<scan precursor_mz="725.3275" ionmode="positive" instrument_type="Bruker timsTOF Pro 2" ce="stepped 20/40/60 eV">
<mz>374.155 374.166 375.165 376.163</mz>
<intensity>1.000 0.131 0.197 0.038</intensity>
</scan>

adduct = [2M+Na]+
formula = C19H21N5O2
